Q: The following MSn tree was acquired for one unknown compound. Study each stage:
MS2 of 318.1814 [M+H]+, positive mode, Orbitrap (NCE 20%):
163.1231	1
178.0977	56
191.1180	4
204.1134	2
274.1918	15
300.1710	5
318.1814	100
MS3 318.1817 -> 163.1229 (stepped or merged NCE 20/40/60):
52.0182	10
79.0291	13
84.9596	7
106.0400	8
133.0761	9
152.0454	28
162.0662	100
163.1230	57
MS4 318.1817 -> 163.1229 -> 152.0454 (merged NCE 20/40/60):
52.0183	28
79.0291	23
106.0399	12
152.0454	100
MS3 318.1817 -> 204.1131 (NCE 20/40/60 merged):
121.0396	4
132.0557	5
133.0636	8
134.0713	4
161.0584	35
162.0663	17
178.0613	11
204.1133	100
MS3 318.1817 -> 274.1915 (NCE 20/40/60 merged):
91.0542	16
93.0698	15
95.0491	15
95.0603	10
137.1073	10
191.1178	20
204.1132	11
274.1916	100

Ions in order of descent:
C17H24N3O3+ -(C6H10O2)-> C11H14N3O+
C17H24N3O3+ -(CO2)-> C16H24N3O+
Formula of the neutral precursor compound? C17H23N3O3. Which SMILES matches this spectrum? CC(C)Cc1ncc(NC(=O)C2(C(=O)O)CC3(CCC3)C2)cn1.
